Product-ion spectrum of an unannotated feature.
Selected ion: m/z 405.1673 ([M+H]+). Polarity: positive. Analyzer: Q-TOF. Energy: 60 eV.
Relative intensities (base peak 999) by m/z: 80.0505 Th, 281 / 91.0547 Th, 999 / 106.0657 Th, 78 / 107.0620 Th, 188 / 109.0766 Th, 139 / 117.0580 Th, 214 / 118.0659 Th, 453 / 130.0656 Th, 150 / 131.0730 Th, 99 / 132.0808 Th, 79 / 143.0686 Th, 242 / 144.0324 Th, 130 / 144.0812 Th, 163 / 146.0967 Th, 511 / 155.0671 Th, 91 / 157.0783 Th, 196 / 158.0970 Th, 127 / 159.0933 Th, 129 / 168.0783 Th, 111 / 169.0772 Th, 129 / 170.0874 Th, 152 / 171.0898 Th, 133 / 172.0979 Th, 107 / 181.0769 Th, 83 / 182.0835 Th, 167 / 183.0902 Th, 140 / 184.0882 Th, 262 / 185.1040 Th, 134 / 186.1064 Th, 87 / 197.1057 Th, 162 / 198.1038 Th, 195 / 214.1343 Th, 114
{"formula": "C21H20N6O3", "rdbe": "15", "groups": "aniline nitrogen; nitro; benzene ring; pyrazole", "name": "5-ethyl-1-(2-methylphenyl)-N-{[3-(4-nitrophenyl)-1,2,4-oxadiazol-5-yl]methyl}-1H-pyrazol-4-amine", "smiles": "CCc1c(NCc2nc(-c3ccc([N+](=O)[O-])cc3)no2)cnn1-c1ccccc1C"}
